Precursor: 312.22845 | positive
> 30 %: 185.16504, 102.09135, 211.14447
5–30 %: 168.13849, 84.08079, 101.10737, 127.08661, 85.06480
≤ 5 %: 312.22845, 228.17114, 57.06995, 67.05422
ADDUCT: [M+H]+
FORMULA: C16H29N3O3
SMILES: C1CC(NC(=O)NC2CCOCC2)CCN1C(=O)CC(C)C
NAME: 3-[1-(3-methylbutanoyl)piperidin-4-yl]-1-(oxan-4-yl)urea
INSTRUMENT: Orbitrap ID-X
COLLISION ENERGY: NCE 20%
